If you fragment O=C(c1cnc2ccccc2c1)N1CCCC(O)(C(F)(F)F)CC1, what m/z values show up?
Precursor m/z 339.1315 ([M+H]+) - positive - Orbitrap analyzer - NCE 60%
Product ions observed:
|#|Product m/z|INTENSITY|ion|
|-----|-----|-----|-----|
|1|103.054|20||
|2|128.049|84|C9H6N+|
|3|130.065|409|C9H8N+|
|4|146.060|330||
|5|158.060|1000|C10H8NO+|
